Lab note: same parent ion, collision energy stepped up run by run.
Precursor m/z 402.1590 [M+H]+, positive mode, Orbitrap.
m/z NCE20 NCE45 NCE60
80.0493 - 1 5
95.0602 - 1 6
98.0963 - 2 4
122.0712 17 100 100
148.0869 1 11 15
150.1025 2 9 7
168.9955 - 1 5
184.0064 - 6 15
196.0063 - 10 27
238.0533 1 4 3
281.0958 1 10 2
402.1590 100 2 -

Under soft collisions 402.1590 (C19H24N5O3S+) leads; under hard collisions 122.0712 (C6H8N3+) leads.
1. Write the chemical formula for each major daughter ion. 196.0063 C8H6NO3S+, 184.0064 C7H6NO3S+, 148.0869 C8H10N3+, 122.0712 C6H8N3+
2. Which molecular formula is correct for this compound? C19H23N5O3S
3. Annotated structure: O=C1c2ccccc2S(=O)(=O)N1CCCCN1CCN(c2ncccn2)CC1
4. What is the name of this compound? Ipsapirone
